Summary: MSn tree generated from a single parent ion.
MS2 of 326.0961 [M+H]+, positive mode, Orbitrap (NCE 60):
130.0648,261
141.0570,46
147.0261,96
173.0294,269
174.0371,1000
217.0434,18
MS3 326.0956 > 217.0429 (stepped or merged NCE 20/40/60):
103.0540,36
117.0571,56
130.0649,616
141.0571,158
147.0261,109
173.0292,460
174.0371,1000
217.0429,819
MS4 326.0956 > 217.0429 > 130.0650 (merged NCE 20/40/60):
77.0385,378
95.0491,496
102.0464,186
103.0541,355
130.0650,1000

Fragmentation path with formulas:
C17H16N3O2S+ -(C6H7NO)-> C11H9N2OS+
- Formula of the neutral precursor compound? C17H15N3O2S
- Tentative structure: O=C(NCc1cccnc1-c1cccs1)c1cc(C2CC2)on1
